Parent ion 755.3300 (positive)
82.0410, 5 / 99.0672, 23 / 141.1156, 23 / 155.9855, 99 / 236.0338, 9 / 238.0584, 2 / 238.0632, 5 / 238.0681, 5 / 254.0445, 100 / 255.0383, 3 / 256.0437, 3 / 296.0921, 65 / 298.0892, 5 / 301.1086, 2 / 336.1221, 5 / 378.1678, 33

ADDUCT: [2M+H]+
FORMULA: C18H24ClN5O2
FRAGMENTS: 155.9855 C6H3ClNO2+; 99.0672 C3H7N4+; 82.0410 C3H4N3+
SMILES: CC(C)n1cnnc1CNC(=O)c1cnc(OC2CCCCC2)c(Cl)c1
INSTRUMENT: Bruker timsTOF Pro 2
COLLISION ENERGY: 60 eV
CCS: 270.2
